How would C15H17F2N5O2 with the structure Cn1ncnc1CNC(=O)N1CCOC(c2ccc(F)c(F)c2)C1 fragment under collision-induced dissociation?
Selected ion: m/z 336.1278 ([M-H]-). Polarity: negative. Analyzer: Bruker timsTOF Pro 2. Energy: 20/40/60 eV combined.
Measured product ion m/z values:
84.0461 3 C4H6NO-
93.0148 2 C6H2F-
113.0213 35 C6H3F2-
127.0366 11 C7H5F2-
141.0156 18 C7H3F2O-
148.0557 7 C9H7FN-
152.0305 3 C8H4F2N-
155.0315 42 C8H5F2O-
158.0621 100
166.0464 5 C9H6F2N-
168.0636 50 C9H8F2N-
178.0672 20 C10H9FNO-
198.0737 96 C10H10F2NO-
336.1281 11 C15H16F2N5O2-
